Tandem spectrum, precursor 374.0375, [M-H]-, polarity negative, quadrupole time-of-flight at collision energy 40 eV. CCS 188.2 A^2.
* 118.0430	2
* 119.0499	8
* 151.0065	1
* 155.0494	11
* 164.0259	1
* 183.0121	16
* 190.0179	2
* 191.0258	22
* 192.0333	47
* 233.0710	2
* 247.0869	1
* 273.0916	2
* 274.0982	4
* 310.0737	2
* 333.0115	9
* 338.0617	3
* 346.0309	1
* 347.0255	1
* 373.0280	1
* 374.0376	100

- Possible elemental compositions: C25H10ClNO (-0.8 ppm), C17H14ClN3O3S (+0.9 ppm), C10H18Cl2F3NO6 (-4.1 ppm); 167 CHNOPSFCl formulas within 10 ppm
- Write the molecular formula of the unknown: C17H14ClN3O3S
- Formula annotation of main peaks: 338.0617 C17H12N3O3S-, 333.0115 C15H10ClN2O3S-, 192.0333 C9H7ClN3-, 183.0121 C8H7O3S-, 119.0499 C8H7O-
- Structure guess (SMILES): c1cc(NS(=O)(=O)c2ccc3c(c2)CCO3)c(-n2cccn2)cc1Cl
